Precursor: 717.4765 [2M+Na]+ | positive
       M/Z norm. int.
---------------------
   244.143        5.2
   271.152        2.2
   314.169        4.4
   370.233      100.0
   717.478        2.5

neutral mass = 347.2434
formula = C17H29N7O
fragments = 370.233 C17H29N7NaO+; 314.169 C13H21N7NaO+; 244.143 C12H19N3NaO+
rdbe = 7
smiles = CCCCn1nnnc1CNC(=O)c1cc(C(C)C)n(C(C)(C)C)n1
instrument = Bruker timsTOF Pro 2
collision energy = 20/40/60 eV combined
ccs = 285.4
